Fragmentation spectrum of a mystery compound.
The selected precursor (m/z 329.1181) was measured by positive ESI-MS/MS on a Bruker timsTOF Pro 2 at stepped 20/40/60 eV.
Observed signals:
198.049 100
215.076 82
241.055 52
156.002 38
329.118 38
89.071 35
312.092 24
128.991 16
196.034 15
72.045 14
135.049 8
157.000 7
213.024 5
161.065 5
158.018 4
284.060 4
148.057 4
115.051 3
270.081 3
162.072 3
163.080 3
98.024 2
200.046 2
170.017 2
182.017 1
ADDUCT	[M+H]+
PRECURSOR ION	C14H19ClFN4O2+
FORMULA	C14H18ClFN4O2
SMILES	NC(=O)CCNC(=O)NC1CCN(c2ccc(F)c(Cl)c2)C1
